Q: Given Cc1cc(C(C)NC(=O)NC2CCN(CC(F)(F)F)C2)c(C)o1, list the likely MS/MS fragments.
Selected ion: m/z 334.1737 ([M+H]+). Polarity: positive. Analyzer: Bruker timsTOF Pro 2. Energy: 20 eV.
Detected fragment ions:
Peak m/z | norm. int.
---: | ---:
123.081 | 1000
140.107 | 41
152.069 | 43
169.095 | 363
195.075 | 227
212.101 | 214
238.117 | 41
334.174 | 51
